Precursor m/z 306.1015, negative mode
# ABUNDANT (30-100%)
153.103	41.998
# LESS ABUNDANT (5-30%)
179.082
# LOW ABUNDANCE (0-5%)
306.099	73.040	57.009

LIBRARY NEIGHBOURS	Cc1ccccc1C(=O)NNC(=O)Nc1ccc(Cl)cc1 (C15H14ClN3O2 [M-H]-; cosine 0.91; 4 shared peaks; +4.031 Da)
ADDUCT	[M-H]-
NEUTRAL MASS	307.1088
CANDIDATE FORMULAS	C15H18ClN3O2 (+0.1 ppm), C11H16F3N5S (+3.0 ppm), C11H19FN3O4P (-3.1 ppm), C9H18F4N3O2P (+4.9 ppm), C13H17N5O2S (-4.9 ppm); 19 CHNOPSFCl formulas within 5 ppm
FORMULA	C15H18ClN3O2
PRECURSOR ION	C15H17ClN3O2-
DIAGNOSTIC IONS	41.998 = cyanate
CLASS	Benzene and substituted derivatives / N-phenylureas
SMILES	O=C(NNC(=O)C1C2CCCCC21)Nc1ccc(Cl)cc1
INSTRUMENT	Orbitrap ID-X, MSn scans merged into one pseudo-MS2
COLLISION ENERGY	NCE 15/20/40/60 merged
